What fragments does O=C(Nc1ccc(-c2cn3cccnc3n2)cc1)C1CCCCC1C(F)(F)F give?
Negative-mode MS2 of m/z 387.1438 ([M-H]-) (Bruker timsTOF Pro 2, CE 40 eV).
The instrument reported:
> 30 %:
327.126 / 347.133
5–30 %:
219.068 / 299.130 / 319.137
≤ 5 %:
106.067 / 193.063
CCS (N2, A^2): 198.1
